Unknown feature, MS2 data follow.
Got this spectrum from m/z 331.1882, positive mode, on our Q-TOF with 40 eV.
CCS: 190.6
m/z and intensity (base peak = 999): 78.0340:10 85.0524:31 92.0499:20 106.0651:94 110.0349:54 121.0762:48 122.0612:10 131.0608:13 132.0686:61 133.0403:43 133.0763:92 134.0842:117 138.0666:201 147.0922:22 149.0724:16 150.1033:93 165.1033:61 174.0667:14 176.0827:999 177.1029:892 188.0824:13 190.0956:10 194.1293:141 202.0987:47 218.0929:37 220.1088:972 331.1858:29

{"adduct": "[M+H]+", "formula": "C16H22N6O2", "smiles": "CCn1cc(NC(=O)NCc2ccc(N3CCOCC3)nc2)cn1"}
